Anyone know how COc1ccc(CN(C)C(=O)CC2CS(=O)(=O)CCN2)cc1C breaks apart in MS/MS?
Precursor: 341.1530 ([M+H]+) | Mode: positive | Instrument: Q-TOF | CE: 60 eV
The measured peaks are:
{"mass": [77.0390, 79.0547, 91.0548, 103.0547, 105.0714, 119.0502, 120.0579, 135.0815], "height": [0.04, 0.05, 0.44, 0.02, 0.06, 0.09, 0.16, 1.00], "ann": ["C6H5+", "C6H7+", "C7H7+", "C8H7+", "C8H9+", "C8H7O+", "C8H8O+", "C9H11O+"]}
CCS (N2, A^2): 182.8
